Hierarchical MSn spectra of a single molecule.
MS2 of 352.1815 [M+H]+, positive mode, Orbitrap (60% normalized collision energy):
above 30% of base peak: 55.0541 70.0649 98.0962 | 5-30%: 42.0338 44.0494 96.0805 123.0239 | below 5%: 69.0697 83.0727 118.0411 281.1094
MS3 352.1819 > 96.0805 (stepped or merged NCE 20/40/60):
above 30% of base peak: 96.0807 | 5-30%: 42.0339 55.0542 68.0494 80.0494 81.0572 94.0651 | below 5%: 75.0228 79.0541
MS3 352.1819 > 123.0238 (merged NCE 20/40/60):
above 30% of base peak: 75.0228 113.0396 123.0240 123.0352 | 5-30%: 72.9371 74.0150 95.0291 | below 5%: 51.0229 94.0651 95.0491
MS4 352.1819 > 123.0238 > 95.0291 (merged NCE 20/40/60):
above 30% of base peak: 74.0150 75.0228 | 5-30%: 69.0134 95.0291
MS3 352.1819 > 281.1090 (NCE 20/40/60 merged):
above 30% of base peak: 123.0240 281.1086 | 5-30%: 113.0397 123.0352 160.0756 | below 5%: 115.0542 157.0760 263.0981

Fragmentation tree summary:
C21H23FN3O+ -(C15H13FN2O)-> C6H10N+
C21H23FN3O+ -(C14H19N3)-> C7H4FO+ -(CO)-> C6H4F+
C21H23FN3O+ -(C4H9N)-> C17H14FN2O+
Top-ranked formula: C21H22FN3O
What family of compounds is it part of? Organoheterocyclic compounds > Indoles and derivatives > Indoles
Structure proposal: CN1CCC(c2c[nH]c3ccc(NC(=O)c4ccc(F)cc4)cc23)CC1
